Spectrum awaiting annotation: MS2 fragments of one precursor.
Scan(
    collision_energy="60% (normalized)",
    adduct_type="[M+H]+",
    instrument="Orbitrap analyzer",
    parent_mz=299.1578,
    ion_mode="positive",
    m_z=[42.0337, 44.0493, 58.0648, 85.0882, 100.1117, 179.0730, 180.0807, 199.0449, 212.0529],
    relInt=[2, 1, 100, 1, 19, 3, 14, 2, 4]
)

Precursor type [M+H]+; M(neutral) = 299.1578 - 1.0073 = 298.1505 Da.
For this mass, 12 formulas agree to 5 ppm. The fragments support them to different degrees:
C12H21F3N2O3 +0.3 ppm, 89%
C18H22N2S +0.5 ppm, 100%
C10H18N8O3 +1.1 ppm, 89%
C8H20F2N8S +1.9 ppm, 97%
Tied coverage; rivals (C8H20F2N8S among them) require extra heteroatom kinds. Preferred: C18H22N2S, +0.5 ppm, RDBE 9.
Main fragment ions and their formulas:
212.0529 C13H10NS+, loss of C5H13N
180.0807 C13H10N+, loss of C5H13NS
100.1117 C6H14N+, loss of C12H9NS
58.0648 C3H8N+, loss of C15H15NS; dimethyliminium
Proposed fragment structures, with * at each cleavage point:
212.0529 *CN1c2ccccc2Sc2ccccc21
100.1117 *CC(C)CN(C)C
58.0648 *CN(C)C
Final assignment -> trimeprazine, C18H22N2S, c12ccccc1Sc1ccccc1N2CC(C)CN(C)C
